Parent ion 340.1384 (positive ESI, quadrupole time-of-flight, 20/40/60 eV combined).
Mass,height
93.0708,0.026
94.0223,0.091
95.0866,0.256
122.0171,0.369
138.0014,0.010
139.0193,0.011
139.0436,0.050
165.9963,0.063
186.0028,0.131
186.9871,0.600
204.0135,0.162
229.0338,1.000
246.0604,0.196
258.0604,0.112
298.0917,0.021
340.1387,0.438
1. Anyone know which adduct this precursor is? [M+H]+
2. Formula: C17H22FNO3S
3. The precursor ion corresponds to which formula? C17H23FNO3S+
4. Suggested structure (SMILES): CC(C)S(=O)(=O)c1ccc(F)c(C(=O)NCC2CC=CCC2)c1
5. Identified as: N-[(cyclohex-3-en-1-yl)methyl]-2-fluoro-5-(propane-2-sulfonyl)benzamide
